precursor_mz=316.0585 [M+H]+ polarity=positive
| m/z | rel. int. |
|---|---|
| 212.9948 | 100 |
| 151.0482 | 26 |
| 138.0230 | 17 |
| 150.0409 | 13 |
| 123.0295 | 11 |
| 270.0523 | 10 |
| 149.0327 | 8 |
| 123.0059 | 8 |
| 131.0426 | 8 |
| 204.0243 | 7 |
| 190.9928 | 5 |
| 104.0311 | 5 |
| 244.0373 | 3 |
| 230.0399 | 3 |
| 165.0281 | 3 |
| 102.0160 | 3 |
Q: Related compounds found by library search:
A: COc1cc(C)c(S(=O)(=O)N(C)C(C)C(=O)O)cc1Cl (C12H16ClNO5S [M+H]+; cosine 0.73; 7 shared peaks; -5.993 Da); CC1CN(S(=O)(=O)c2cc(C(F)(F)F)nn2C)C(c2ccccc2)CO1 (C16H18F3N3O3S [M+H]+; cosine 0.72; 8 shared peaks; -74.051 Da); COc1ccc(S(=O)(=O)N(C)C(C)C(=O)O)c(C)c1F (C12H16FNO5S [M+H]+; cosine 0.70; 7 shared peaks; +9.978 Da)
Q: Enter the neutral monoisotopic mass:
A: 315.0501
Q: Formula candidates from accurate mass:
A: C11H10FN3O7 (+3.0 ppm), C9H12F3N3O4S (+3.7 ppm), C9H7F2N7O4 (-4.9 ppm), C9H16Cl2FN5S (+7.9 ppm), C9H18NO7PS (-9.3 ppm); 74 CHNOPSFCl formulas within 10 ppm
Q: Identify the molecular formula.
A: C9H12F3N3O4S
Q: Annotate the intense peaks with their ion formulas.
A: 270.0523 C8H11F3N3O2S+, 244.0373 C6H9F3N3O2S+, 230.0399 C8H9FN3O2S+, 212.9948 C5H4F3N2O2S+, 204.0243 C6H7FN3O2S+, 151.0482 C5H6F3N2+, 149.0327 C5H4F3N2+, 138.0230 C3H8NO3S+
Q: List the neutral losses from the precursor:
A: CH2O2 (formic acid (or H2O + CO)) to 270.0523
Q: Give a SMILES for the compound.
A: CC(C(=O)O)N(C)S(=O)(=O)c1c(C(F)(F)F)cnn1C
Q: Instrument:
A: Bruker timsTOF Pro 2
Q: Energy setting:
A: 40 eV
Q: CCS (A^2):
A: 156.3
